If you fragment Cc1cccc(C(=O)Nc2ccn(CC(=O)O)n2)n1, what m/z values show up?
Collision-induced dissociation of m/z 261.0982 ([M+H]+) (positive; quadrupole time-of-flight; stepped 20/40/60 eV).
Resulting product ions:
92.0508 100 C6H6N+
96.0569 20 C4H6N3+
110.0613 3
120.0454 20 C7H6NO+
138.0555 2
215.0937 3 C11H11N4O+
243.0889 81 C12H11N4O2+
261.0994 52 C12H13N4O3+
